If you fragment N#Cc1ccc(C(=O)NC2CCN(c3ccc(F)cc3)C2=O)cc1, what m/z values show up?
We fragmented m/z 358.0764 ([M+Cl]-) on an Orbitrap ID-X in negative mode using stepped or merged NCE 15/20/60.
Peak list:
strong (>30%): 322.0995 [C18H13FN3O2-]
medium (5-30%): 102.0343 [C7H4N-] 171.0555 [C10H7N2O-] 358.0765
weak (<5%): 110.0405 [C6H5FN-] 163.0669 [C9H8FN2-]
